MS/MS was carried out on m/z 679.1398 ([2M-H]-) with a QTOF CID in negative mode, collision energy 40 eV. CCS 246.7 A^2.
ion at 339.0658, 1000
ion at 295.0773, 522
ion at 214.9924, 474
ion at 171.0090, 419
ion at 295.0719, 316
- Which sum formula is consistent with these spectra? C14H16N2O6S
- Annotated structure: CCc1noc(C)c1NS(=O)(=O)c1ccc(OC)c(C(=O)O)c1
